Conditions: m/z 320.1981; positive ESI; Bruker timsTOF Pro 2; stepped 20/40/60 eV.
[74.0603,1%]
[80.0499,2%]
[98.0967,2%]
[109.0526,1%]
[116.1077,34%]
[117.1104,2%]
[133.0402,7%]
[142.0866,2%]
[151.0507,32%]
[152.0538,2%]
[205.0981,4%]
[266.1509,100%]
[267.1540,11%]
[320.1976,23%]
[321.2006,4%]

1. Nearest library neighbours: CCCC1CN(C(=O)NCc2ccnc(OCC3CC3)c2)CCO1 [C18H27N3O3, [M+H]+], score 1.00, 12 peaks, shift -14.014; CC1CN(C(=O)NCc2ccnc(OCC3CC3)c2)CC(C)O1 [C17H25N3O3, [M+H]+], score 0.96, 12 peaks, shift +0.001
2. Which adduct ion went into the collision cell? [M+H]+
3. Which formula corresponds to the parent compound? C17H25N3O3
4. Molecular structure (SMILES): CCC1CN(C(=O)NCc2ccnc(OCC3CC3)c2)CCO1
5. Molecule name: N-{[2-(cyclopropylmethoxy)pyridin-4-yl]methyl}-2-ethylmorpholine-4-carboxamide
